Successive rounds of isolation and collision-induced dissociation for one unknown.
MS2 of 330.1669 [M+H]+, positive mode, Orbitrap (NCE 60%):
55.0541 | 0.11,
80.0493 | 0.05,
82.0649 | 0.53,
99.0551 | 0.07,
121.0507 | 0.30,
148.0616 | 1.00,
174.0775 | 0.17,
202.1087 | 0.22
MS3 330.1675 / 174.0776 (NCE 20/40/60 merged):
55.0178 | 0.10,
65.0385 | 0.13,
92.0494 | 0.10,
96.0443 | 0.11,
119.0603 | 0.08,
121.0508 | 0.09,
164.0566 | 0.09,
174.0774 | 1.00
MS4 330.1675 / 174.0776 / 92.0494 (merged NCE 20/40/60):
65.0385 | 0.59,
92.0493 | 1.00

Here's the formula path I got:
C15H20N7O2+, minus C7H12N2O2 gives C8H8N5+, minus C2H2N4 gives C6H6N+
Deduce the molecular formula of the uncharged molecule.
C15H19N7O2
Structural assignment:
O=C1CN(C(=O)C2CCN(c3ccc4nncn4n3)CC2)CCN1
